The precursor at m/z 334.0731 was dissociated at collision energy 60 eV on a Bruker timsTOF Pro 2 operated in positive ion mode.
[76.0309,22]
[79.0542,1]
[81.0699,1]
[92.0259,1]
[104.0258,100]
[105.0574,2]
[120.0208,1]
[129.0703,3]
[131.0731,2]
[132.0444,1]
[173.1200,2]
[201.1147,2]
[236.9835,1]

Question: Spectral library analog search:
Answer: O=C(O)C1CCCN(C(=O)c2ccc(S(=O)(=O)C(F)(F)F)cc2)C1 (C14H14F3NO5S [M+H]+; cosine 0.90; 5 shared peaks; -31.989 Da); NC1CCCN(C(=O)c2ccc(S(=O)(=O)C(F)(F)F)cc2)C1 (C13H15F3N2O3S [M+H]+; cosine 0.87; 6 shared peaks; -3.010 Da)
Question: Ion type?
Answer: [M+H]+
Question: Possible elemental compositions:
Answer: C9H9F6N5O2 (-0.7 ppm), C14H14F3NO3S (+3.5 ppm), C20H15NS2 (+3.7 ppm), C12H14F2N3O4P (-9.5 ppm); 79 CHNOPSFCl formulas within 10 ppm
Question: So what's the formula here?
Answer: C14H14F3NO3S
Question: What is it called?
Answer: 4-methylidene-1-(4-trifluoromethanesulfonylbenzoyl)piperidine
Question: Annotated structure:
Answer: C=C1CCN(C(=O)c2ccc(S(=O)(=O)C(F)(F)F)cc2)CC1
